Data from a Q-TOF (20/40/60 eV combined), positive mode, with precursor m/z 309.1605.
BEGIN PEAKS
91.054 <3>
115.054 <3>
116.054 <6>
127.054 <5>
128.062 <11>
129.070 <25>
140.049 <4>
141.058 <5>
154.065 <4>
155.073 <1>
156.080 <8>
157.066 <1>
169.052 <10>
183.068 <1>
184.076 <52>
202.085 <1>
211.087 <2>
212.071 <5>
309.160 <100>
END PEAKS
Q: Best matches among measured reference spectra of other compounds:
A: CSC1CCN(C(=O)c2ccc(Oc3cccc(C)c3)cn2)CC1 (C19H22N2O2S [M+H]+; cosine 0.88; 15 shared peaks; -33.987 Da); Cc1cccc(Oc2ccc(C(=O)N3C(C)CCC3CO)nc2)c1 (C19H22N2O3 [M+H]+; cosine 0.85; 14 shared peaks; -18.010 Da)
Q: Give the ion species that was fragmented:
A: [M+H-H2O]+
Q: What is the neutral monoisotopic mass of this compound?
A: 326.1630
Q: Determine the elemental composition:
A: C19H22N2O3
Q: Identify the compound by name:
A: {1-[5-(3-methylphenoxy)pyridine-2-carbonyl]piperidin-2-yl}methanol
Q: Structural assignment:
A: Cc1cccc(Oc2ccc(C(=O)N3CCCCC3CO)nc2)c1
